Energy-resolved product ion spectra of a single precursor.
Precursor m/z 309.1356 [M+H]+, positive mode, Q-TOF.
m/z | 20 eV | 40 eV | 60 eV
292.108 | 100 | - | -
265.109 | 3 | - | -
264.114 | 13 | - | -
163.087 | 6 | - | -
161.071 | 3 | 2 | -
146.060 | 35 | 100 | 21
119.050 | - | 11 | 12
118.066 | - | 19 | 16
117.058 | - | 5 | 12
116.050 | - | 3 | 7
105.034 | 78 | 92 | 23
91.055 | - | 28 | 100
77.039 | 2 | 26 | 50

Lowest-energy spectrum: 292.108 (C17H14N3O2+) on top. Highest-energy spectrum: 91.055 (C7H7+) on top.
MolecularFormula: C17H16N4O2
Suggested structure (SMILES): Cc1cccc(C(N)=O)c1NCc1noc(-c2ccccc2)n1
